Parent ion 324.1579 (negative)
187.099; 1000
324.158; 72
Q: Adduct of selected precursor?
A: [M-H]-
Q: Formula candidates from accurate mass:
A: C16H19N7O (+0.2 ppm), C13H20FN7O2 (-3.3 ppm), C15H23N3O5 (+4.3 ppm); 18 CHNOPSFCl formulas within 5 ppm
Q: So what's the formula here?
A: C16H19N7O
Q: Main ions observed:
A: 187.099 C10H11N4-
Q: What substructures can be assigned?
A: nitrile; urea; pyridine; piperazine; pyrazole
Q: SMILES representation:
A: CCn1cc(NC(=O)N2CCN(c3ccc(C#N)cn3)CC2)cn1
Q: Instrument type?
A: Orbitrap ID-X
Q: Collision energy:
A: NCE 15%
